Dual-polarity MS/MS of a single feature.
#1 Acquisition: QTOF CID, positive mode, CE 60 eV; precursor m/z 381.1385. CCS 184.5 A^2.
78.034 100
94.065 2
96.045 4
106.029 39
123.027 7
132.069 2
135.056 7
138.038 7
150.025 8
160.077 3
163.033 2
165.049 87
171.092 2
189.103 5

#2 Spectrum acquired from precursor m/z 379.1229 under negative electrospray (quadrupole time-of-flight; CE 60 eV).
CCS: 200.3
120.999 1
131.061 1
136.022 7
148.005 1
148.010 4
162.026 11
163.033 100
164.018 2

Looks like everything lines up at 380.1312 from 381.1385 as [M+H]+, 380.1302 from 379.1229 as [M-H]- neutral.
1. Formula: C20H20N4O2S
2. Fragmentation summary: from the [M+H]+ precursor, 165.049 C8H9N2S+, 150.025 C7H6N2S+, 135.056 C7H7N2O+, 106.029 C6H4NO+, 78.034 C5H4N+
3. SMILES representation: Cc1cccc2sc(NC(=O)C3CCN(C(=O)c4ccccn4)CC3)nc12
